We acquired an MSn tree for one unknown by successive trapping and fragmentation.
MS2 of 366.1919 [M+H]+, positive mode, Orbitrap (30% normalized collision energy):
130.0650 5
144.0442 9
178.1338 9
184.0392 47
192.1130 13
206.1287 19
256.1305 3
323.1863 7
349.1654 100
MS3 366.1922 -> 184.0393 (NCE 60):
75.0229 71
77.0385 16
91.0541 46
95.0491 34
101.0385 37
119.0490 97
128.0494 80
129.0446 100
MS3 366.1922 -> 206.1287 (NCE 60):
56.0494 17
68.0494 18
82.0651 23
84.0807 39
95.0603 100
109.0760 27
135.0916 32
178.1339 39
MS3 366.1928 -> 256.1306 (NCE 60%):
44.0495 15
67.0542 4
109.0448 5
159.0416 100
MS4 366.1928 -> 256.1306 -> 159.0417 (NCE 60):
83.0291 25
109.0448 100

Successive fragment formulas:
C20H24N5O2+ -(C9H18N4)-> C11H6NO2+
C20H24N5O2+ -(C9H8N2O)-> C11H16N3O+
{"formula": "C20H23N5O2", "smiles": "Cc1cc(C2CCCN(C(=O)Cn3cc(C(N)=O)c4ccccc43)C2)n[nH]1"}
